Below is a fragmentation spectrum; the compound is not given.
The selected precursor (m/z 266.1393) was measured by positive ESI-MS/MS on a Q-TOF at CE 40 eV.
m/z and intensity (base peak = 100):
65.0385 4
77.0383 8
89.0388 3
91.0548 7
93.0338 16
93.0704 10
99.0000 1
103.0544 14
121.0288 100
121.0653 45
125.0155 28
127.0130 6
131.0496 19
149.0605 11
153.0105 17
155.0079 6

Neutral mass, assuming [M+H]+: 266.1393 - 1.0073 = 265.1320 Da.
13 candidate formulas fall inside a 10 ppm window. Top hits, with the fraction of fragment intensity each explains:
C14H19NO4 +2.3 ppm, 80%
C12H16FN5O -7.0 ppm, 52%
C7H16FN7O3 +8.1 ppm, 35%
C14H20ClN3 -9.6 ppm, 53%
Note: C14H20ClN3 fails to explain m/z 121.0288, but C14H19NO4 accounts for it as C7H5O2+.
Formula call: C14H19NO4 | +2.3 ppm | RDBE 6
Annotated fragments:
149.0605 C9H9O2+, loss of C5H11NO2
131.0496 C9H7O+, loss of C5H13NO3
121.0653 C8H9O+, loss of C6H11NO3
121.0288 C7H5O2+, loss of C7H15NO2
103.0544 C8H7+, loss of C6H13NO4
93.0704 C7H9+, loss of C7H11NO4
93.0338 C6H5O+, loss of C8H15NO3
Cleaved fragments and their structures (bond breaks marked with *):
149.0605 *C(=O)c1ccccc1OCC
121.0653 *c1ccccc1OCC
121.0288 *Oc1ccccc1C(*)=O
93.0338 *Oc1ccccc1*
Correct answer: CCOc1ccccc1C(=O)NC(C)CC(=O)OC with formula C14H19NO4
